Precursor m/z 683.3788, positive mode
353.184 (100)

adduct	[2M+Na]+
formula	C19H26N2O3
fragments	353.184 C19H26N2NaO3+
instrument	Bruker timsTOF Pro 2
collision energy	40 eV
ccs	262.4
